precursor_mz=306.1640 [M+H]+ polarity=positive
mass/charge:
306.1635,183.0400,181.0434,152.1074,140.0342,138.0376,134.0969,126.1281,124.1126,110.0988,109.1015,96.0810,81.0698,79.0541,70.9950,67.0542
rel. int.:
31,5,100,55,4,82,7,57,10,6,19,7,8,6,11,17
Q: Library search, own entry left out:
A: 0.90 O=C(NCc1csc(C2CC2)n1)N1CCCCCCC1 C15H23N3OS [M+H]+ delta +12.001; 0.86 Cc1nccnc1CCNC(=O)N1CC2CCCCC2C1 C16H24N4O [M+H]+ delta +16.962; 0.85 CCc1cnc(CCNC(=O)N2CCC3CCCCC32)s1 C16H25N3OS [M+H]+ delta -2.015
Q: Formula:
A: C16H23N3OS
Q: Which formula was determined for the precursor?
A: C16H24N3OS+
Q: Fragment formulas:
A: 181.0434 C8H9N2OS+, 152.1074 C9H14NO+, 138.0376 C7H8NS+, 126.1281 C8H16N+, 124.1126 C8H14N+, 109.1015 C8H13+, 81.0698 C6H9+, 67.0542 C5H7+
Q: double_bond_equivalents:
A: 7
Q: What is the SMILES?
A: O=C(NCc1csc(C2CC2)n1)N1CCCC2CCCC21
Q: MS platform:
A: Bruker timsTOF Pro 2
Q: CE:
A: stepped 20/40/60 eV
Q: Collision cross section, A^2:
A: 175.7
